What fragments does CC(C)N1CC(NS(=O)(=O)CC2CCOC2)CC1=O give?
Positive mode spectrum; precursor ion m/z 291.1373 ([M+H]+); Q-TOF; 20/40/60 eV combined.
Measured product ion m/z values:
#	MZ	I(rel)
1	67.055	20
2	83.050	115
3	84.045	206
4	85.066	24
5	101.072	44
6	126.092	106
7	143.119	243
8	149.027	286
9	155.119	28
10	249.091	29
11	291.138	999
